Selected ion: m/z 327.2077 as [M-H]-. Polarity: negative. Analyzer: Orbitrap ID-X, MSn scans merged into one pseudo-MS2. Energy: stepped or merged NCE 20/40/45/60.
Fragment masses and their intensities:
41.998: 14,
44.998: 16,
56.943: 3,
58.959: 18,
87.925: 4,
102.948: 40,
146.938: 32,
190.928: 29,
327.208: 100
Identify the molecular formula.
C20H28N2O2
Canonical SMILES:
Cc1ccc(CN2CC(C(=O)NC3CCCCCC3)CC2=O)cc1
